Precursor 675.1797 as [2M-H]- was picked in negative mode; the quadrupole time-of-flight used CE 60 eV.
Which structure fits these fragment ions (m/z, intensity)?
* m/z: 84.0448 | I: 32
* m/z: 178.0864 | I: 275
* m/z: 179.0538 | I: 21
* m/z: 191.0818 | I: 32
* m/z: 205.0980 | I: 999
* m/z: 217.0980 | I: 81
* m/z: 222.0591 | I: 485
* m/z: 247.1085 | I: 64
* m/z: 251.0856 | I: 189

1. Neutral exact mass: 338.0936
2. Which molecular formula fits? C15H18N2O5S
3. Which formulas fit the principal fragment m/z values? 251.0856 C12H15N2O2S-, 222.0591 C11H12NO2S-, 217.0980 C12H13N2O2-, 205.0980 C11H13N2O2-, 178.0864 C10H12NO2-
4. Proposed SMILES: COc1ccc(CNC(=O)C2CSCN2C(C)=O)cc1C(=O)O
